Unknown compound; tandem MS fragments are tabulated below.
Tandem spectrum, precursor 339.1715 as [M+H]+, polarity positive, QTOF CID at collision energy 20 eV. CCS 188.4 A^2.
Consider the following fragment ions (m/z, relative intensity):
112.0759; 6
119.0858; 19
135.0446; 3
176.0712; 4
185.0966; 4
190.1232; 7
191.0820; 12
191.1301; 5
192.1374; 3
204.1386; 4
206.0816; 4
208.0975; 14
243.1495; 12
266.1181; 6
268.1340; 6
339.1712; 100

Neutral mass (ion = [M+H]+): 339.1715 - 1.0073 = 338.1642 Da.
Candidates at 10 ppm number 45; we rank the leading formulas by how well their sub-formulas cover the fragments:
C20H22N2O3 +3.5 ppm, 92%
C15H23ClN6O +6.0 ppm, 84%
C14H23N6O2P +6.5 ppm, 84%
Result: C20H22N2O3 explains the most MS/MS signal at +3.5 ppm, RDBE 11.
Taking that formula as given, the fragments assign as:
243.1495 C15H19N2O+, loss of C5H4O2
191.1301 C12H17NO+, loss of C8H6NO2
191.0820 C10H11N2O2+, loss of C10H12O
190.1232 C12H16NO+, loss of C8H7NO2
185.0966 C13H13O+, loss of C7H10N2O2
176.0712 C10H10NO2+, loss of C10H13NO
119.0858 C9H11+, loss of C11H12N2O3
Cleaved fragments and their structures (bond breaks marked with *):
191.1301 *N1CCOC(c2ccc(C)cc2C)C1
190.1232 *N1CCOC(c2ccc(C)cc2C)C1
119.0858 *C(*)c1ccc(C)cc1C
Taken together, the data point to Cc1ccc(C2CN(Cc3cc(-c4ccco4)on3)CCO2)c(C)c1 (C20H22N2O3).
Any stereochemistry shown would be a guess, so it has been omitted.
